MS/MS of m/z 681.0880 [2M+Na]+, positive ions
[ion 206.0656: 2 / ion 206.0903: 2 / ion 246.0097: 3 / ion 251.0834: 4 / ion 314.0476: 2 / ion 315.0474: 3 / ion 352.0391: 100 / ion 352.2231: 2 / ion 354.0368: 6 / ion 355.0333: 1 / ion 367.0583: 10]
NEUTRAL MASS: 329.0489
FORMULA: C14H16ClNO4S
SMILES: Cc1ccc(Cl)c(S(=O)(=O)N2C3CCC2C(C(=O)O)C3)c1
INSTRUMENT: Bruker timsTOF Pro 2
COLLISION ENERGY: 60 eV
CCS: 241.6
